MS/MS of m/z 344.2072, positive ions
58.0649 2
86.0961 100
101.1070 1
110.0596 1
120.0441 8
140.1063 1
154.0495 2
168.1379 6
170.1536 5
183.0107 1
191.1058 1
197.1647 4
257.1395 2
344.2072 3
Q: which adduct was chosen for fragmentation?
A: [M+H]+
Q: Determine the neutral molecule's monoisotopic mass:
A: 343.2008
Q: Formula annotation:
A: C18H25N5O2
Q: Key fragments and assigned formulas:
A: 197.1647 C11H21N2O+, 170.1536 C10H20NO+, 168.1379 C10H18NO+, 120.0441 C7H6NO+, 86.0961 C5H12N+
Q: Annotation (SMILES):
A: CCN(CC)CC12COCC1CN(C(=O)c1nnn3ccccc13)C2
Q: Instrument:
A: Orbitrap ID-X
Q: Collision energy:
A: NCE 30
